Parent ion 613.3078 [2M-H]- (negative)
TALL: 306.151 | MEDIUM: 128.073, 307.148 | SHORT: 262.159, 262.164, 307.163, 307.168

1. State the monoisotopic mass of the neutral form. 307.1584
2. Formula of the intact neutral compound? C17H22FNO3
3. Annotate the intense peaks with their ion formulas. 306.151 C17H21FNO3-; 128.073 C6H10NO2-
4. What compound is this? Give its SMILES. CC(CCc1ccccc1F)C(=O)N1CCC(C)(C(=O)O)C1
5. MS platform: Bruker timsTOF Pro 2
6. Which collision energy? 40 eV
7. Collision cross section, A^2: 242.1
